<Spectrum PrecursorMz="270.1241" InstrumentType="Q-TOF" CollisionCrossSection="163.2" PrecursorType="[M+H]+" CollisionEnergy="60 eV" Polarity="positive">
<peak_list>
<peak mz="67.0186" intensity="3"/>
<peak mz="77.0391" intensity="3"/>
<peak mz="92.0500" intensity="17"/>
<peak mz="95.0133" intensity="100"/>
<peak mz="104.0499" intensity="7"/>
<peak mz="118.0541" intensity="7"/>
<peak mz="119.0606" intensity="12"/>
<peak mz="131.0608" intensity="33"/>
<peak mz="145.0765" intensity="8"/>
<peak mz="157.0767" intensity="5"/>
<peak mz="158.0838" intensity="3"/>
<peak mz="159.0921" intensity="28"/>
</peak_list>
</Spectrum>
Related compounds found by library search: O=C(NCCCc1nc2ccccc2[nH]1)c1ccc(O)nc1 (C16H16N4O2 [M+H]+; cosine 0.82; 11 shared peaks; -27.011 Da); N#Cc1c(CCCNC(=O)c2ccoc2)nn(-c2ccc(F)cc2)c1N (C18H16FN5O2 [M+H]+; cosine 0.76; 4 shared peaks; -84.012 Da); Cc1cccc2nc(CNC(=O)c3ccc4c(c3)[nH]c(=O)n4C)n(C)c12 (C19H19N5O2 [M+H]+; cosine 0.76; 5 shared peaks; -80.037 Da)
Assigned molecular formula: C15H15N3O2
What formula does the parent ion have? C15H16N3O2+
What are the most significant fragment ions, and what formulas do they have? 159.0921 C10H11N2+, 145.0765 C9H9N2+, 131.0608 C8H7N2+, 119.0606 C7H7N2+, 118.0541 C7H6N2+, 104.0499 C7H6N+, 95.0133 C5H3O2+, 92.0500 C6H6N+
Are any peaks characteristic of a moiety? 77.0391 = phenyl
From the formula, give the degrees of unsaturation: 10
Which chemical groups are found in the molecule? amide, benzene ring, furan, imidazole
Putative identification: N-[3-(1H-1,3-benzodiazol-2-yl)propyl]furan-3-carboxamide
Translate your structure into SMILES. O=C(NCCCc1nc2ccccc2[nH]1)c1ccoc1
